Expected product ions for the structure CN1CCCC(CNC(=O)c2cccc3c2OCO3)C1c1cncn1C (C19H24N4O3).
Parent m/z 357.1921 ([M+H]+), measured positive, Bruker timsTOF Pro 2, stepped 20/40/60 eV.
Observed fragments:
>30%: 110.0974 / 149.0242 / 326.1509 / 357.1933 | 5-30%: 83.0616 / 94.0664 / 135.0926 / 149.1082 / 161.1081 / 180.1503 / 192.1504 / 275.1400 | <5%: 108.0816 / 121.0292
